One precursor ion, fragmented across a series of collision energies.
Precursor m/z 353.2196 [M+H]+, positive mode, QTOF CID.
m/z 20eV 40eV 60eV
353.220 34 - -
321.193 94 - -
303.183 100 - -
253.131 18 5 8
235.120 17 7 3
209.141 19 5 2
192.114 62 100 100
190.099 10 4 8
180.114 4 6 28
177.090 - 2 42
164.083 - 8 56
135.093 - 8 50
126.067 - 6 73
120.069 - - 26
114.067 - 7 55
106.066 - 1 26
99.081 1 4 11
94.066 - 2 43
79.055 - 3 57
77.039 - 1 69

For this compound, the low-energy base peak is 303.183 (C16H23N4O2+) and the high-energy base peak is 192.114 (C10H14N3O+).
Q: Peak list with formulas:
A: 321.193 C16H25N4O3+, 303.183 C16H23N4O2+, 253.131 C11H17N4O3+, 235.120 C11H15N4O2+, 209.141 C10H17N4O+, 192.114 C10H14N3O+, 180.114 C9H14N3O+, 177.090 C11H13O2+
Q: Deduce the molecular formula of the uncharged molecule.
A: C17H28N4O4
Q: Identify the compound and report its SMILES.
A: COCC1(CC(=O)NCC2CC(c3nn(C)c(=O)n3C)CC2O)CC1
